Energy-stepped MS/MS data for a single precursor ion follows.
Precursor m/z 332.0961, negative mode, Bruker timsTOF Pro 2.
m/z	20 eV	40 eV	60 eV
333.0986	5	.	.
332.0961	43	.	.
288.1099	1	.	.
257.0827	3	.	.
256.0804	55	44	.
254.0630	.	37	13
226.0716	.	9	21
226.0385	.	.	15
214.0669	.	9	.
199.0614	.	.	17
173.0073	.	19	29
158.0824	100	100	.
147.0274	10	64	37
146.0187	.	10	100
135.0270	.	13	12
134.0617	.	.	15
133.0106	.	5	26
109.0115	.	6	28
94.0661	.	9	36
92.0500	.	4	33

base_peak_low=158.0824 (C7H12NO3-); base_peak_high=146.0187 (C9H6S-)
Q: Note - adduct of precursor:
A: [M-H]-
Q: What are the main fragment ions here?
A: 256.0804 C15H14NOS-; 254.0630 C15H12NOS-; 226.0716 C14H12NS-; 173.0073 C10H5OS-; 158.0824 C7H12NO3-; 147.0274 C9H7S-; 146.0187 C9H6S-; 135.0270 C8H7S-
Q: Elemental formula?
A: C17H19NO4S
Q: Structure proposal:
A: COCC1(C(=O)O)CCN(C(=O)Cc2csc3ccccc23)C1
